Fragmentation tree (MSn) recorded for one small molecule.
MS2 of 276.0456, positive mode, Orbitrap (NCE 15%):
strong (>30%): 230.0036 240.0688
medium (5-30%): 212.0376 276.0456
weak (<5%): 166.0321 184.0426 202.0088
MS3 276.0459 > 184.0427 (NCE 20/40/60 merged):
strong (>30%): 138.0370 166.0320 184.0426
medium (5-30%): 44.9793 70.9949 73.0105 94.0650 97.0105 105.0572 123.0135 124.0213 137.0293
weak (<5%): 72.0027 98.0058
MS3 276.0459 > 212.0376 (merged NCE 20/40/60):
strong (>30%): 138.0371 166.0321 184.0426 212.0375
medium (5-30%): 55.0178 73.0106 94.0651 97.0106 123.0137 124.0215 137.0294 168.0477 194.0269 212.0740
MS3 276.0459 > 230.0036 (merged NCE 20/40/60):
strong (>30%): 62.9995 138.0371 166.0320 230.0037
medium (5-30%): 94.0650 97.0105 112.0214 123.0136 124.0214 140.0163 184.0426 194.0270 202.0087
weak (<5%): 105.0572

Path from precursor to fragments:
C11H15ClNO3S+ -(C3H5ClO)-> C8H10NO2S+
C11H15ClNO3S+ -(C2H5Cl)-> C9H10NO3S+
C11H15ClNO3S+ -(C2H6O)-> C9H9ClNO2S+
ADDUCT: [M+H]+
FORMULA: C11H14ClNO3S
SMILES: CCOC(=O)C(=C(O)C(C)Cl)c1nc(C)cs1
